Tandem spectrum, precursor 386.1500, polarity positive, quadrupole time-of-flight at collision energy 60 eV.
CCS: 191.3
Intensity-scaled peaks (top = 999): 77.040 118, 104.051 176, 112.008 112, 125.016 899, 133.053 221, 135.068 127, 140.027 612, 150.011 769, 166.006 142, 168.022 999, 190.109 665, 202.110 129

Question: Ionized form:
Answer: [M+H]+
Question: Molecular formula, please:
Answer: C18H20ClN7O
Question: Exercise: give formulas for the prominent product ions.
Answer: 190.109 C9H12N5+, 168.022 C8H7ClNO+, 166.006 C8H5ClNO+, 150.011 C8H5ClN+, 140.027 C7H7ClN+, 125.016 C7H6Cl+, 104.051 C7H6N+, 77.040 C6H5+
Question: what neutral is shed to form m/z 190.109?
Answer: C9H9ClN2O
Question: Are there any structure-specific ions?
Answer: 125.016 = chlorobenzyl; 77.040 = phenyl
Question: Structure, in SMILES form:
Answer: CCc1nnc(C2CN(C(=O)c3ccc(Cl)cc3NC)Cc3c[nH]nc32)[nH]1
